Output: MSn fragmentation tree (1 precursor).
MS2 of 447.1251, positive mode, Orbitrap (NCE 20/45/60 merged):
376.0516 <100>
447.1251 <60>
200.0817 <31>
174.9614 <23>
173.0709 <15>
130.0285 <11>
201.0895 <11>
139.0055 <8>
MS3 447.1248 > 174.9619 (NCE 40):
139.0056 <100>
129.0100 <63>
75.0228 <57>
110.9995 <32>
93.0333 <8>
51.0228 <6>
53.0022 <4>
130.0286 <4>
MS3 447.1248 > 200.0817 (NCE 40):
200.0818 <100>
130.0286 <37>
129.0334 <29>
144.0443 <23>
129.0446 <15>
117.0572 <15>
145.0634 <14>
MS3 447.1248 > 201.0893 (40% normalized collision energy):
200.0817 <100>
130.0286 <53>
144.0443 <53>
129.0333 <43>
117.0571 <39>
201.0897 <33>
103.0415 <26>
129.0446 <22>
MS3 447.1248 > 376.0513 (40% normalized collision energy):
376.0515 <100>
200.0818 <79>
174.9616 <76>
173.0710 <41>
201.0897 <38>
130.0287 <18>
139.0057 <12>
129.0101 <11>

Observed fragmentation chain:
C21H24ClN4O3S+ -(C15H20N4O)-> C6H4ClO2S+
C21H24ClN4O3S+ -(C10H14ClNO2S)-> C11H10N3O+
C21H24ClN4O3S+ -(C4H9N)-> C17H15ClN3O3S+
Ion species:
[M+H]+
Formula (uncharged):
C21H23ClN4O3S
Can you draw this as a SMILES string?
N1(CCn2nc(CNS(=O)(=O)c3cccc(Cl)c3)c3ccccc3c2=O)CCCC1
